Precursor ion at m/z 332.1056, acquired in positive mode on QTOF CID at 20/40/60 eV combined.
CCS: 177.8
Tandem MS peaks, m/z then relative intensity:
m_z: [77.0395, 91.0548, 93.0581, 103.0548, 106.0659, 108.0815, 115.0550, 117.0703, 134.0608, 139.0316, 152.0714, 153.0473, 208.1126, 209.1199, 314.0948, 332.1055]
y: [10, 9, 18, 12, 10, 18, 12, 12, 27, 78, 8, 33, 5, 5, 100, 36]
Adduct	[M+H]+
Neutral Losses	H2O (water) to 314.0948
Formula	C18H18ClNO3
Smiles	c1cc(C)c(NC(=O)CCc2ccc(C)c(Cl)c2)cc1C(=O)O
